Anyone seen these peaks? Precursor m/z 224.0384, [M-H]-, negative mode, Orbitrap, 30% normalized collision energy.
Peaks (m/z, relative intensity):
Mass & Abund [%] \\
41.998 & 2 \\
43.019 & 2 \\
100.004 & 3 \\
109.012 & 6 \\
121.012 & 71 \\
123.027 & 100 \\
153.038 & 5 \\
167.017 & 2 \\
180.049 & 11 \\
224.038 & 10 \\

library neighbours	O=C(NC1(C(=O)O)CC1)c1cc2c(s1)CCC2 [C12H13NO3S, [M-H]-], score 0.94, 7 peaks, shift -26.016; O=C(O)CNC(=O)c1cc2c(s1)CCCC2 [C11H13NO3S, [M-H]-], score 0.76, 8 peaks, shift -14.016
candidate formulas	C10H11NO3S (-1.3 ppm), C8H5F2N5O (-2.4 ppm), C5H12ClN5OS (+2.5 ppm); 6 CHNOPSFCl formulas within 5 ppm
formula	C10H11NO3S
fragments	180.049 C9H10NOS-; 153.038 C8H9OS-; 123.027 C7H7S-; 121.012 C7H5S-; 109.012 C6H5S-
smiles	O=C(O)CNC(=O)c1cc2c(s1)CCC2
